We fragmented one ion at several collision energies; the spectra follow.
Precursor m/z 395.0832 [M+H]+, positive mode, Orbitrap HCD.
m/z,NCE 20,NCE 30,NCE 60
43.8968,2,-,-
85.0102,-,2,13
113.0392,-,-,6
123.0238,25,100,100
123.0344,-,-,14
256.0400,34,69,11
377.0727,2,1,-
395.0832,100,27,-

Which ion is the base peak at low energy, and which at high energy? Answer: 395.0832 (C19H15F4N2OS+) and 123.0238 (C7H4FO+), respectively.
FRAGMENTS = 256.0400 C12H9F3NS+, 123.0238 C7H4FO+
FORMULA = C19H14F4N2OS
SMILES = c1(CCNC(=O)c2ccc(F)cc2)csc(-c2ccc(C(F)(F)F)cc2)n1
